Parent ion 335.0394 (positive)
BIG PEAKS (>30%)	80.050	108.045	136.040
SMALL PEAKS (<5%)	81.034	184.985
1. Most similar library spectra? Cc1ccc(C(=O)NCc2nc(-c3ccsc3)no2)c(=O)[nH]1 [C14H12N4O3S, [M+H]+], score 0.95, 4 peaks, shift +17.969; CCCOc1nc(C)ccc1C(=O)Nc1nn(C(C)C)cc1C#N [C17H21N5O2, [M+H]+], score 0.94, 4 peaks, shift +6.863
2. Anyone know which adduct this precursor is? [M+H]+
3. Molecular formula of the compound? C15H15BrN2O2
4. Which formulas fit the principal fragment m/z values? 136.040 C7H6NO2+; 108.045 C6H6NO+; 80.050 C5H6N+
5. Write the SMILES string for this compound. Cc1ccc(C(=O)N(C)c2ccc(Br)c(C)c2)c(=O)[nH]1
6. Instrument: Bruker timsTOF Pro 2
7. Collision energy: 60 eV
8. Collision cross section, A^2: 167.1
